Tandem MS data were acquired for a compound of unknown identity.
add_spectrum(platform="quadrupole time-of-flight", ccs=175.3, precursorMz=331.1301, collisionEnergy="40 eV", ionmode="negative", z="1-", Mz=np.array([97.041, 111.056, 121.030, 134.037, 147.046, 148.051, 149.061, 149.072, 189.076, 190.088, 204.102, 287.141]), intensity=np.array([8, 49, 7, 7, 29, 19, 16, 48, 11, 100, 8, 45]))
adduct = [M-H]-
neutral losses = CO2 (carbon dioxide) to 287.141
formula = C17H20N2O5
smiles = COc1ccc(C2CCCN2Cc2nc(C(=O)O)co2)c(OC)c1
